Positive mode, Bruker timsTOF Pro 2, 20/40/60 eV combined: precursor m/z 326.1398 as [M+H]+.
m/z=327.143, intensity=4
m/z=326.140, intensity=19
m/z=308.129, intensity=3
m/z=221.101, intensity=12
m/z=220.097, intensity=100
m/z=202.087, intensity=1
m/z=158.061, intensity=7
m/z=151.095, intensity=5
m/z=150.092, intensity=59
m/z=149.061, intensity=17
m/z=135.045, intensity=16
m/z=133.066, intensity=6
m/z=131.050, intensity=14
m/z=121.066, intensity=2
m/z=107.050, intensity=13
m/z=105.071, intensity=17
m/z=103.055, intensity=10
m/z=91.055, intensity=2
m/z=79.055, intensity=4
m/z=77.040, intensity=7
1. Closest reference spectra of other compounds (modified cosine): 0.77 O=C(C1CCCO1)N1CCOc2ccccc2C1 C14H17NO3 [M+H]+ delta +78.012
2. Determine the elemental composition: C19H19NO4
3. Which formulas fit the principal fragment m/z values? 220.097 C12H14NO3+; 150.092 C9H12NO+; 149.061 C9H9O2+; 135.045 C8H7O2+; 105.071 C8H9+
4. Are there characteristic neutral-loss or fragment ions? 77.040 = phenyl
5. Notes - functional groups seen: carboxylic acid, amide, benzene ring
6. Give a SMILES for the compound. c12ccccc1CN(C(=O)CCc1ccc(C(=O)O)cc1)CCO2
